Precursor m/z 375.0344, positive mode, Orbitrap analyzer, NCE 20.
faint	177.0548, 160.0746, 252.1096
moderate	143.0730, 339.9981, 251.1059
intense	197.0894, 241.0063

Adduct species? [M+NH4]+
Neutral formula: C12H14Cl2FNO4S
Connectivity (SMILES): CS(=O)(=O)c1ccc(C(O)C(CF)NC(=O)C(Cl)Cl)cc1
Identify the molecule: Florfenicol
